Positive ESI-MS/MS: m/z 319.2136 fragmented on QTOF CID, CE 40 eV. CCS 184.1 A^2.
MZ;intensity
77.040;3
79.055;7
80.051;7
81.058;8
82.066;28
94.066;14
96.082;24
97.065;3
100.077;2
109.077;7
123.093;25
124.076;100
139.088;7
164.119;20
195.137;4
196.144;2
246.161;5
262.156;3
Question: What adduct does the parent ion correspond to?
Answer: [M+H]+
Question: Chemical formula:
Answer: C17H26N4O2
Question: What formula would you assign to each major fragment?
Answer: 164.119 C9H14N3+, 124.076 C7H10NO+, 123.093 C7H11N2+, 96.082 C6H10N+, 82.066 C5H8N+
Question: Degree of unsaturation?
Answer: 7
Question: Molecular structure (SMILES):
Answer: Cc1nn(Cc2ncc(C(C)C)o2)c(C)c1C1COCCN1C
